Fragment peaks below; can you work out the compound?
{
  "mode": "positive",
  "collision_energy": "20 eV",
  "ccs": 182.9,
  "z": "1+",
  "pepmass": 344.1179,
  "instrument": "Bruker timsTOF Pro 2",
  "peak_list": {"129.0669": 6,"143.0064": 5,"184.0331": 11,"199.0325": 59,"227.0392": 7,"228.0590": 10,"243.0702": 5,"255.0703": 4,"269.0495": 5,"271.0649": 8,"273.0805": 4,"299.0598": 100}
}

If [M+H]+ is correct, the neutral compound is 344.1179 - 1.0073 = 343.1106 Da.
70 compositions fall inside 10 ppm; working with C15H19ClFN3O3 (+2.1 ppm; RDBE 7).
Diagnostic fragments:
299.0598 C13H13ClFN2O3+, loss of dimethylamine or ethylamine (C2H7N)
271.0649 C12H13ClFN2O2+, loss of C3H7NO
243.0702 C11H13ClFN2O+, loss of C4H7NO2
228.0590 C11H12ClFNO+, loss of C4H8N2O2
227.0392 C10H9ClFN2O+, loss of C5H11NO2
199.0325 C10H9ClFO+, loss of C5H11N3O2
184.0331 C9H8ClFN+, loss of C6H12N2O3
143.0064 C7H5ClF+, loss of C8H15N3O3
129.0669 C5H9N2O2+, loss of C10H11ClFNO
Fragments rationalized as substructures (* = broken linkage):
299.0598 *C(=O)NC(=O)CNC1CCOC1c1ccc(Cl)c(F)c1
271.0649 *NC(=O)CNC1CCOC1c1ccc(Cl)c(F)c1
228.0590 *CNC1CCOC1c1ccc(Cl)c(F)c1
199.0325 *C1CCOC1c1ccc(Cl)c(F)c1
Conclusion: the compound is CCNC(=O)NC(=O)CNC1CCOC1c1ccc(Cl)c(F)c1, formula C15H19ClFN3O3.
Heads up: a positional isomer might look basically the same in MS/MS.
